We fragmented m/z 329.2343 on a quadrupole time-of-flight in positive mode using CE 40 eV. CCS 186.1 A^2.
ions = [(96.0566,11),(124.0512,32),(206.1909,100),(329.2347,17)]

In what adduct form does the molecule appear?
[M+H]+
Give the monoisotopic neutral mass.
328.2263
Which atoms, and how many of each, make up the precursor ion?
C19H29N4O+
Peak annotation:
206.1909 C14H24N+; 124.0512 C5H6N3O+; 96.0566 C4H6N3+
Which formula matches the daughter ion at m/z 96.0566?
C4H6N3+
Loss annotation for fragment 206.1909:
C5H5N3O
Neutral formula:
C19H28N4O
How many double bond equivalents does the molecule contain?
8
Which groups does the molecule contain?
amide, piperidine
Assigned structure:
O=C(CCc1nnc[nH]1)N1CCC2(CC1)C1CC3CC(C1)CC2C3
